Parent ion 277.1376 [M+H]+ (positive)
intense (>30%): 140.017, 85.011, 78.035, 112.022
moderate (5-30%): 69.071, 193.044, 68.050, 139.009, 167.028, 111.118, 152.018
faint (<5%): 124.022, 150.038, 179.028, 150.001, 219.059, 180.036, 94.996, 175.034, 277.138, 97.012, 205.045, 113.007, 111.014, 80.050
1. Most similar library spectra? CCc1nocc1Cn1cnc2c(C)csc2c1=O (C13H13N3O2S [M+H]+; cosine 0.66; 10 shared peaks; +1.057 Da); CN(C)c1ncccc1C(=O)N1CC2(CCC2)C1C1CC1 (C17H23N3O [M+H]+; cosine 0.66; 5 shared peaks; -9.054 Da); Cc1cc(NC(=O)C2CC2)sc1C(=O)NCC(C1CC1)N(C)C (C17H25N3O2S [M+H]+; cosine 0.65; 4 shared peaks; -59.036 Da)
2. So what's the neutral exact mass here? 276.1296
3. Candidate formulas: C15H20N2OS (+2.5 ppm), C13H22FO3P (+4.6 ppm), C12H18F2N2O3 (+6.4 ppm), C7H16F4N6O (-6.7 ppm); 22 CHNOPSFCl formulas within 10 ppm
4. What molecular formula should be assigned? C15H20N2OS
5. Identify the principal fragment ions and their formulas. 193.044 C9H9N2OS+, 167.028 C7H7N2OS+, 69.071 C5H9+
6. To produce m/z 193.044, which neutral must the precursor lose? C6H12
7. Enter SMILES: Cc1cc2c(=O)[nH]c(C3CCCC(C)(C)C3)nc2s1
8. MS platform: Bruker timsTOF Pro 2
9. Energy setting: 60 eV
10. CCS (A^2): 170.4
